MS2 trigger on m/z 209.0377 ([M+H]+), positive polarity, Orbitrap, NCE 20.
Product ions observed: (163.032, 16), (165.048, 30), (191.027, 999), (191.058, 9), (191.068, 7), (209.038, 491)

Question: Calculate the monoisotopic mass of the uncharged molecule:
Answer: 208.0306
Question: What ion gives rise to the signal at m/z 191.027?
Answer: C9H7N2OS+
Question: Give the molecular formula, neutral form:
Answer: C9H8N2O2S
Question: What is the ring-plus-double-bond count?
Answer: 7
Question: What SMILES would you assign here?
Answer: Cc1nc(-c2c[nH]c(C(=O)O)c2)cs1
